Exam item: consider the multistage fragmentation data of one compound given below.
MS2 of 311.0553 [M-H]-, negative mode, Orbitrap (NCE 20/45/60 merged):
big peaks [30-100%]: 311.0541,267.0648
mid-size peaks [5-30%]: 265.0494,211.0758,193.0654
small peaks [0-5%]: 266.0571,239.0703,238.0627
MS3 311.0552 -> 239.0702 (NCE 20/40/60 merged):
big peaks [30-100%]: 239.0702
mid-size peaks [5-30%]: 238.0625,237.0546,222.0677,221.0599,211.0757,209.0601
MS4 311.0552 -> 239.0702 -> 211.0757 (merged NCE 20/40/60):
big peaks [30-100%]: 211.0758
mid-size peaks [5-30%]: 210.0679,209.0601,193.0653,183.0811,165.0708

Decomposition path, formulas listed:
C17H11O6- -(C2O3)-> C15H11O3- -(CO)-> C14H11O2-
{"formula": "C17H12O6", "class": "Naphthalenes / Naphthalenecarboxylic acids and derivatives", "smiles": "O=C(O)c1cc(-c2ccc(O)c(O)c2)c2cc(O)c(O)cc2c1", "name": "KS IV"}
